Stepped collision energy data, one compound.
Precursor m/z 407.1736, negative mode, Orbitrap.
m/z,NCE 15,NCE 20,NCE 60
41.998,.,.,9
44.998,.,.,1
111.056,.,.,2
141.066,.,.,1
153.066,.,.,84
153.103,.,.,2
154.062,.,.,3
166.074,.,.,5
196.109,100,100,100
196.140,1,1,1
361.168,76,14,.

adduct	[M+HCOO]-
fragments	361.168 C18H22FN4O3-, 196.109 C9H14N3O2-, 153.066 C7H9N2O2-
formula	C18H23FN4O3
smiles	CCc1ccc(NC(=O)N2CCC3(C2)NC(=O)N(C(C)C)C3=O)cc1F
